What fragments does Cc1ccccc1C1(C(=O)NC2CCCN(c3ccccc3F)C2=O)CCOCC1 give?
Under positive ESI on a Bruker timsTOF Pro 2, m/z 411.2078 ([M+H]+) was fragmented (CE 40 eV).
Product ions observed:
105.071=620,
119.087=451,
131.086=999,
145.102=560,
157.102=644,
164.088=817 "C10H11FN+",
175.113=617,
209.109=391 "C11H14FN2O+"
CCS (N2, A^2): 196.8
